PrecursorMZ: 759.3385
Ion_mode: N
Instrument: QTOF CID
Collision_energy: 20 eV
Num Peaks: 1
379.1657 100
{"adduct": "[2M-H]-", "neutral_mass": "380.1736", "formula": "C22H24N2O4", "fragments": "379.1657 C22H23N2O4-", "rdbe": "12"}
